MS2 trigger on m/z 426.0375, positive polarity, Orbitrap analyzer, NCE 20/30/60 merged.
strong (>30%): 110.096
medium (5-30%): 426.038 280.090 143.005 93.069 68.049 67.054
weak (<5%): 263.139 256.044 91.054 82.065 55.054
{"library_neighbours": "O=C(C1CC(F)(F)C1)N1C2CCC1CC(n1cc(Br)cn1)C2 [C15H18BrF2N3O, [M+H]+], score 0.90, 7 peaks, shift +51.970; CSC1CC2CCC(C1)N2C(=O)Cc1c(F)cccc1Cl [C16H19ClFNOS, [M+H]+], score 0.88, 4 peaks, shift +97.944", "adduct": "[M+H]+", "formula": "C18H18BrClFN3O", "smiles": "c1cc(F)c(CC(=O)N2C3CCC2CC(n2cc(Br)cn2)C3)c(Cl)c1"}
